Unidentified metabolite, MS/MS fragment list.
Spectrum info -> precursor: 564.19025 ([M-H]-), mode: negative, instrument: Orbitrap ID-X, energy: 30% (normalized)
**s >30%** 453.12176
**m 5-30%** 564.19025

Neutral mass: 565.1993
Which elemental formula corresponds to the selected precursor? C31H27ClN7O2-
Interpreted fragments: 453.12176 C25H18ClN6O-
What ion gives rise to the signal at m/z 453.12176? C25H18ClN6O-
Neutral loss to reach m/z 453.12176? C6H9NO
Q: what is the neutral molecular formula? C31H28ClN7O2
Equivalents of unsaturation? 21
Substructures: amide, tertiary amine, aniline nitrogen, benzene ring, indole, pyrimidine, aryl chloride
Name: THZ1
SMILES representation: N(C(=O)c1ccc(NC(=O)C=CCN(C)C)cc1)c1cccc(Nc2ncc(Cl)c(-c3c[nH]c4ccccc34)n2)c1
